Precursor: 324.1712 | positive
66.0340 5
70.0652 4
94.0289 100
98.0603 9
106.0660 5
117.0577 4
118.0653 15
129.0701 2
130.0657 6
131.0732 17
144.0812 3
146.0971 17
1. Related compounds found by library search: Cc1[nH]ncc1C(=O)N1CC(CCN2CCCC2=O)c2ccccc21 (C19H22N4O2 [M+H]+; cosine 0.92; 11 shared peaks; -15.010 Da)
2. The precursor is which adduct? [M+H]+
3. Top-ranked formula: C19H21N3O2
4. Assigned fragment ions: 146.0971 C10H12N+, 131.0732 C9H9N+, 130.0657 C9H8N+, 118.0653 C8H8N+, 106.0660 C7H8N+, 98.0603 C5H8NO+, 94.0289 C5H4NO+, 66.0340 C4H4N+
5. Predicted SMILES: O=C1CCCN1CCC1CN(C(=O)c2cc[nH]c2)c2ccccc21
6. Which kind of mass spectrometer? Bruker timsTOF Pro 2
7. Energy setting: 60 eV
8. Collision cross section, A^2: 168.5
